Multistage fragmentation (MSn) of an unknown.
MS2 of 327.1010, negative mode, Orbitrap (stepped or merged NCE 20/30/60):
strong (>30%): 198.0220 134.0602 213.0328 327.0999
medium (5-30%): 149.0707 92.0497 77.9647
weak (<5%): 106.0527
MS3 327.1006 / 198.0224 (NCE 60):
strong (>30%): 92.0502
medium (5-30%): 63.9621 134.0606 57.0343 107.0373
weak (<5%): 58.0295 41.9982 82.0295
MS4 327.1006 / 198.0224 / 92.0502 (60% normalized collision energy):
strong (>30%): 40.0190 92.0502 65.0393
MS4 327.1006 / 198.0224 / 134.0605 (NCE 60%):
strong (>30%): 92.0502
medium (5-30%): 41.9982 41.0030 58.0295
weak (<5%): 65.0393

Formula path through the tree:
C14H19N2O5S-, minus C6H11NO2 gives C8H8NO3S-, minus C2H2O3S gives C6H6N-
C14H19N2O5S-, minus C6H11NO2 gives C8H8NO3S-, minus O2S gives C8H8NO-
What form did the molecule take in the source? [M-H]-
Give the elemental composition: C14H20N2O5S
Enter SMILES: CC(=O)Nc1ccc(S(=O)(=O)NC(CC(C)C)C(=O)O)cc1
Common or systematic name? (S)-2-(4-acetamidophenylsulfonamido)-4-methylpentanoic acid
